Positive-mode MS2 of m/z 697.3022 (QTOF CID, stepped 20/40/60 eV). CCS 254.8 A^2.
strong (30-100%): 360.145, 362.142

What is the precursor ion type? [2M+Na]+. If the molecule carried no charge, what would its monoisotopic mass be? 337.1557. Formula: C17H24ClN3O2. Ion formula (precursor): C34H48Cl2N6NaO4+.
